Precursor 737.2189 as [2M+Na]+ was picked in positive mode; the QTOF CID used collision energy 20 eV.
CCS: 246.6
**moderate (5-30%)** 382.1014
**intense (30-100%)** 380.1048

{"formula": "C17H21ClFNO4"}
